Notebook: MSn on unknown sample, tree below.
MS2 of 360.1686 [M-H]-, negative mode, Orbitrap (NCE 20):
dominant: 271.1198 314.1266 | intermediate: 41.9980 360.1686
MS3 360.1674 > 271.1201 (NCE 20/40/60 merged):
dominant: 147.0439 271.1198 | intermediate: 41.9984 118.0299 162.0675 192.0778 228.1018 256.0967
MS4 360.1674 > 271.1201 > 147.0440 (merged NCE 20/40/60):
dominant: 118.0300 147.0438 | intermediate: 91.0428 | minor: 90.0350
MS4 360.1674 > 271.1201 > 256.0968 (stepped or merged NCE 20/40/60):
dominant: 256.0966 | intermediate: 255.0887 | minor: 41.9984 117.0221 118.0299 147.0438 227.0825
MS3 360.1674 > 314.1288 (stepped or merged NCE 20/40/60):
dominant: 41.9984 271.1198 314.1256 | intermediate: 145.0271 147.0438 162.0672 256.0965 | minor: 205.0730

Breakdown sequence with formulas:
C17H22N5O4- -(C3H7NO2)-> C14H15N4O2- -(C7H10NO)-> C7H5N3O-
C17H22N5O4- -(C3H7NO2)-> C14H15N4O2- -(CH3)-> C13H12N4O2-
C17H22N5O4- -(H4N3)-> C17H18N2O4-
1. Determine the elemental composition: C17H23N5O4
2. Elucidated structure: n1c(C)cc(C(=O)N2CCC(NC(=O)OCC)CC2)c2c(=O)[nH]n(C)c12
